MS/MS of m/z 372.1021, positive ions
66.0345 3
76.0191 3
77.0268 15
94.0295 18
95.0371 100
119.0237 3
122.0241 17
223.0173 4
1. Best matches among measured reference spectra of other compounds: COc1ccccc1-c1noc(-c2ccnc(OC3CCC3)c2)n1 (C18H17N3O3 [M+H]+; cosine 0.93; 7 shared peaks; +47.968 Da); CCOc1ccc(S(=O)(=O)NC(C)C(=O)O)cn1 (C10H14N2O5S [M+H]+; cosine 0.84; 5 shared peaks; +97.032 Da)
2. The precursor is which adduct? [M+H]+
3. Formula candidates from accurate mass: C18H17N3O4S (+2.3 ppm), C14H16F2N5O3P (-2.9 ppm), C18H20ClF2NOS (+7.0 ppm), C15H18F5NO2S (-8.1 ppm), C10H15F6N3O5 (+8.7 ppm); 122 CHNOPSFCl formulas within 10 ppm
4. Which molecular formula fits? C18H17N3O4S
5. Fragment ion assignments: 95.0371 C5H5NO+; 94.0295 C5H4NO+; 77.0268 C5H3N+
6. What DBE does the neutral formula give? 12
7. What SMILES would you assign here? CS(=O)(=O)c1ccc(-c2noc(-c3ccnc(OC4CCC4)c3)n2)cc1
8. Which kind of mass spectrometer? Bruker timsTOF Pro 2
9. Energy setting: 60 eV
10. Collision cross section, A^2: 200.6
